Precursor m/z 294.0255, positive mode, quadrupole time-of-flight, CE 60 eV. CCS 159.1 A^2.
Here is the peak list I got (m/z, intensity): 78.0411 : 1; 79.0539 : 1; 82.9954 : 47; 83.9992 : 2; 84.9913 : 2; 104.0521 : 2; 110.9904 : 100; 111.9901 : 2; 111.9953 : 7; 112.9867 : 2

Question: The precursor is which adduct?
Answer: [M+H]+
Question: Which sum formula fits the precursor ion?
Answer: C13H12NO3S2+
Question: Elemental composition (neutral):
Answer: C13H11NO3S2
Question: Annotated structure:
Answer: O=C(Nc1sc2c(c1C(=O)O)CCC2)c1ccsc1
